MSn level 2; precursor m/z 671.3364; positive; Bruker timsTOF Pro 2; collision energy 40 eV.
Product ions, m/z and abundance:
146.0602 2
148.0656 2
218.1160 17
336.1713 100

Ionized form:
[2M+H]+
Neutral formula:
C20H21N3O2
Label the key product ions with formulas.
336.1713 C20H22N3O2+; 218.1160 C13H16NO2+
Deduced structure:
O=C(c1cccc(CO)c1)N1CCCC(n2cnc3ccccc32)C1
